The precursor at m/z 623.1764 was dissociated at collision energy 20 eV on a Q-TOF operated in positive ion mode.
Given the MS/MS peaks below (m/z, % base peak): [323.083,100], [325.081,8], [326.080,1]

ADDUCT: [2M+Na]+
FORMULA: C16H16N2O2S
